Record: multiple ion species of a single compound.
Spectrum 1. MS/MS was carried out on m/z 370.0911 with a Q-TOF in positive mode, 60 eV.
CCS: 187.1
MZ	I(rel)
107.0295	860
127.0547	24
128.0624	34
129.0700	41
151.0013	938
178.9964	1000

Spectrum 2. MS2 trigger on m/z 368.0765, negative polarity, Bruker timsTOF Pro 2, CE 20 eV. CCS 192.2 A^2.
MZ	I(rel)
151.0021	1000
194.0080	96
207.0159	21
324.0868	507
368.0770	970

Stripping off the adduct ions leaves 369.0838 from 370.0911 as [M+H]+; 369.0838 from 368.0765 as [M-H]-.
FORMULA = C20H16FNO3S
FRAGMENTS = from the [M+H]+ precursor, 178.9964 C9H4FOS+, 151.0013 C8H4FS+, 129.0700 C10H9+, 128.0624 C10H8+
SMILES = O=C(O)C1CN(C(=O)c2cc3cc(F)ccc3s2)CC1c1ccccc1
